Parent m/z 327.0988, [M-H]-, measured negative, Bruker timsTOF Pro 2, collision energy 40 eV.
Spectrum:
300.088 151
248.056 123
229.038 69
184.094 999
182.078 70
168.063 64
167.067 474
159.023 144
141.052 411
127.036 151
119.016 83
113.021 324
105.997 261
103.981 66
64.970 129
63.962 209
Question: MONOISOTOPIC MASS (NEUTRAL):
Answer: 328.1057
Question: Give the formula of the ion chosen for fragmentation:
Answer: C15H17F2N2O2S-
Question: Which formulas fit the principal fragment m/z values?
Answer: 300.088 C14H16F2NO2S-, 184.094 C10H12F2N-, 167.067 C10H9F2-, 141.052 C8H7F2-, 127.036 C7H5F2-, 113.021 C6H3F2-, 105.997 C2H4NO2S-, 63.962 O2S-
Question: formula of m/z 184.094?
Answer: C10H12F2N-
Question: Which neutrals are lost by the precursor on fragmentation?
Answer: CHN (hydrogen cyanide) to 300.088
Question: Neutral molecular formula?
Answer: C15H18F2N2O2S
Question: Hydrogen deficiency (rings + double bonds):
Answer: 7
Question: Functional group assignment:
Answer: nitrile, sulfonamide, benzene ring, aryl fluoride
Question: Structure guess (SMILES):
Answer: CC(CCc1ccc(F)c(F)c1)NS(=O)(=O)CC1(C#N)CC1
